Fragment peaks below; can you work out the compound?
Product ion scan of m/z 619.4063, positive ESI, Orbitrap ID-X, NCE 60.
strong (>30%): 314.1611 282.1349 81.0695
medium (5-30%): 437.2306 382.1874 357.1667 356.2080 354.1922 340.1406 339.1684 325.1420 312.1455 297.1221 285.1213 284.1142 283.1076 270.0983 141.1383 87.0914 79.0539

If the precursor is [M+H]+, then M = 619.4063 - 1.0073 = 618.3990 Da.
125 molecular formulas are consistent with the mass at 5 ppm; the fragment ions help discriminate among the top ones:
C31H56F2N4O4S 0.0 ppm, 88%
C29H58F3N2O6P +0.9 ppm, 85%
C35H59N2O3PS +1.0 ppm, 89%
C31H54ClF3N6O -1.5 ppm, 81%
C34H50N8O3 -2.5 ppm, 100%
Most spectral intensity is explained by C34H50N8O3; it sits at -2.5 ppm with RDBE 14.
Main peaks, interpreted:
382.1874 C20H24N5O3+, loss of C14H27N3
357.1667 C17H21N6O3+, loss of C17H30N2
340.1406 C17H18N5O3+, loss of C17H33N3
314.1611 C16H20N5O2+, loss of C18H31N3O
312.1455 C16H18N5O2+, loss of C18H33N3O
282.1349 C15H16N5O+, loss of C19H35N3O2
81.0695 C6H9+, loss of C28H42N8O3
Compound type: Pteridines and derivatives
Spectrum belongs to Volasertib (C34H50N8O3); structure given as CCC1C(=O)N(C)c2cnc(Nc3ccc(C(=O)NC4CCC(N5CCN(CC6CC6)CC5)CC4)cc3OC)nc2N1C(C)C.
